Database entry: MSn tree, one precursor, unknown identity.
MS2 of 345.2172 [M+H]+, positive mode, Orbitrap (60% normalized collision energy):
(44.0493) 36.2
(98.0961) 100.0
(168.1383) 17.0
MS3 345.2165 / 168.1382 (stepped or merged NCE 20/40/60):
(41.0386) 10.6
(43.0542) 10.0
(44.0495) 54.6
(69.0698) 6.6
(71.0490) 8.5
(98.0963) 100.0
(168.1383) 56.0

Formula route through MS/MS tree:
C20H29N2O3+, minus C10H11NO2 gives C10H18NO+
FORMULA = C20H28N2O3
SMILES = CCCC(=O)N1CCCC(COc2ccc(C(=O)NC3CC3)cc2)C1
NAME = 4-[(1-BUTANOYLPIPERIDIN-3-YL)METHOXY]-N-CYCLOPROPYLBENZAMIDE
